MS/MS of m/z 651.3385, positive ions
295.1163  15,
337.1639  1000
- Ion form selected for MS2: [2M+Na]+
- What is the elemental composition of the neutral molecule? C17H22N4O2
- Proper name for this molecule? 5-cyclopropyl-1-methyl-N-{[6-(propan-2-yloxy)pyridin-3-yl]methyl}-1H-pyrazole-3-carboxamide
- Can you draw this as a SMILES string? CC(C)Oc1ccc(CNC(=O)c2cc(C3CC3)n(C)n2)cn1
- Which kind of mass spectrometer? Bruker timsTOF Pro 2
- Which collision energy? 20/40/60 eV combined
- CCS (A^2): 262.2
